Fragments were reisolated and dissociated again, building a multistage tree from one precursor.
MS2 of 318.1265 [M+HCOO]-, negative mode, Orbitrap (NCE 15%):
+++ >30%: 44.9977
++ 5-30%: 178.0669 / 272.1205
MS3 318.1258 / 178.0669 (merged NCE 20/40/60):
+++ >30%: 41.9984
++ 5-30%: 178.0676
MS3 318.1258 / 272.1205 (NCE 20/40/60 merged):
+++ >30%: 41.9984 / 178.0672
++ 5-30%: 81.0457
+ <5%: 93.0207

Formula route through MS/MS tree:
C16H17FN3O3-, minus C6H8N2O2 gives C10H9FNO-
C16H17FN3O3-, minus CH2O2 gives C15H15FN3O-
FORMULA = C15H16FN3O
SMILES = c1(C)[nH]ncc1CNC(=O)C1CC1c1ccc(F)cc1
